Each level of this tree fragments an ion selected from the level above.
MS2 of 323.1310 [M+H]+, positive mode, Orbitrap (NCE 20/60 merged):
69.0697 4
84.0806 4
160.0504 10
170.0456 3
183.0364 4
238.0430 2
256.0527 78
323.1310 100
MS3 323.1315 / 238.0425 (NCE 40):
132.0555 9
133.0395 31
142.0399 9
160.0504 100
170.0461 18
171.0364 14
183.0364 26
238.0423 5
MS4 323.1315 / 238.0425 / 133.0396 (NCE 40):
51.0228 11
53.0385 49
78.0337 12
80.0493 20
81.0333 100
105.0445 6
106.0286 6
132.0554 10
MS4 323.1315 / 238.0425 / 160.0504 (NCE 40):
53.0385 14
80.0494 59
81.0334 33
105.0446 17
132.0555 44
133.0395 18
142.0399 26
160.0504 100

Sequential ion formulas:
C15H17F2N4O2+, minus C5H11N gives C10H6F2N3O2+, minus C2F2O gives C8H6N3O+
Question: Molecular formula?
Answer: C15H16F2N4O2
Question: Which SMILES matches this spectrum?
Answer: O=C(c1ncn(-c2ccc(OC(F)F)cc2)n1)N1CCCCC1
